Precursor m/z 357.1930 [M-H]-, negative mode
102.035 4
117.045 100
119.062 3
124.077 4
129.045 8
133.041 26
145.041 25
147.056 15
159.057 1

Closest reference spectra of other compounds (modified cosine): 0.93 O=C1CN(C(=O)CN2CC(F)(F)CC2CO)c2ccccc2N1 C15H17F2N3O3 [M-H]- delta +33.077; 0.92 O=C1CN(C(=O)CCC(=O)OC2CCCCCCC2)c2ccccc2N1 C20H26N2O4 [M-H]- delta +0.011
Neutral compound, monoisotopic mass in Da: 358.2005
Which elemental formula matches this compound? C19H26N4O3
Label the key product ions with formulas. 147.056 C8H7N2O-, 145.041 C8H5N2O-, 133.041 C7H5N2O-, 129.045 C8H5N2-, 124.077 C7H10NO-, 117.045 C7H5N2-, 102.035 C7H4N-
2D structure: c1cccc2c1N(C(=O)CN1CCCC(C(=O)NCCC)C1)CC(=O)N2
Instrument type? Bruker timsTOF Pro 2
Collision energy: 60 eV
Collision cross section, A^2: 190.5
